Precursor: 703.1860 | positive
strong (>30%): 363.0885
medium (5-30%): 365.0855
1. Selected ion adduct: [2M+Na]+
2. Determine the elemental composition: C16H18ClFN2O3
3. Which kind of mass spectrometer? Bruker timsTOF Pro 2
4. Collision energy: stepped 20/40/60 eV
5. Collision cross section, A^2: 293.4
